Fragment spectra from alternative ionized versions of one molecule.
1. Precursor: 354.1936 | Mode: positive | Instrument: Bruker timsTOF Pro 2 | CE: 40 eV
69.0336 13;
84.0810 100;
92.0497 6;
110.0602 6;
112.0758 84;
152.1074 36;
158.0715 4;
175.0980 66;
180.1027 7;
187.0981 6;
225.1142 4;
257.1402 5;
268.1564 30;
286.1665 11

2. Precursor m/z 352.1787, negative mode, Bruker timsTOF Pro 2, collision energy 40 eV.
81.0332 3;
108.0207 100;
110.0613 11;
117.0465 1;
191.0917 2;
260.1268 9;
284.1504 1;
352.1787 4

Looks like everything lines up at 353.1863 from 354.1936 as [M+H]+; 353.1860 from 352.1787 as [M-H]- neutral.
FORMULA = C19H23N5O2
FRAGMENTS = from the [M-H]- precursor, 260.1268 C13H16N4O2-, 110.0613 C6H8NO-, 108.0207 C4H2N3O-, 81.0332 C5H5O-
SMILES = O=C(Nc1cnn(Cc2ccccn2)c1)C1CCCN(C(=O)C2CC2)C1
